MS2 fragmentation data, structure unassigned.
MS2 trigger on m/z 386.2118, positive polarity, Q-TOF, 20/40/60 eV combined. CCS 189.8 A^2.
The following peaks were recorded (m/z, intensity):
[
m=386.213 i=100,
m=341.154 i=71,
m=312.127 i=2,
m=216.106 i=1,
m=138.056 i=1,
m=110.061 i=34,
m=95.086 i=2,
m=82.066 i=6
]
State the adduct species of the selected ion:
[M+H]+
Mass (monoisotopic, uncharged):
385.2035
What's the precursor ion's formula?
C18H32N3O4S+
Give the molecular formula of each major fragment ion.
341.154 C16H25N2O4S+; 110.061 C6H8NO+; 82.066 C5H8N+
Which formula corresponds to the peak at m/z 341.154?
C16H25N2O4S+
Losses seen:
C2H7N (dimethylamine or ethylamine) to 341.154
Suggest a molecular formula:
C18H31N3O4S
What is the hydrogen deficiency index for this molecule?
5
Functional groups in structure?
amide; lactam; tertiary amine
Molecule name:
4-{1-[2-(dimethylamino)ethyl]-5-oxopyrrolidine-3-carbonyl}-1lambda6-thia-4-azaspiro[5.5]undecane-1,1-dione
Any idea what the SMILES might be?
CN(C)CCN1CC(C(=O)N2CCS(=O)(=O)C3(CCCCC3)C2)CC1=O
